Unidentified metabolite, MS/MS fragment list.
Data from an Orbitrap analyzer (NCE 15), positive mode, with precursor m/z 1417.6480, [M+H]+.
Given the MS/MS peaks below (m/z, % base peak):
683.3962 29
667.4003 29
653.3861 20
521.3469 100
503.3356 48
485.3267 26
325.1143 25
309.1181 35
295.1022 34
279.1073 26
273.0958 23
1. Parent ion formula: C64H105O34+
2. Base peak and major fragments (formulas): 325.1143 C12H21O10+, 309.1181 C12H21O9+, 295.1022 C11H19O9+, 279.1073 C11H19O8+, 273.0958 C12H17O7+
3. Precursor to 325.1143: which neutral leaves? C52H84O24
4. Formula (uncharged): C64H104O34
5. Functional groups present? ester, alcohol, glycoside
6. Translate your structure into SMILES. CC1OC(OC2C(OC(=O)C34CCC(C)(C)CC3C3=CCC5C6(C)CC(O)C(OC7OC(COC8OC(COC9OC(CO)C(O)C(O)C9O)C(O)C(O)C8O)C(O)C(O)C7O)C(CO)(CO)C6CCC5(C)C3(C)CC4O)OCC(O)C2O)C(O)C(O)C1OC1OCC(O)C(O)C1O
7. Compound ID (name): Deapi-platycoside E
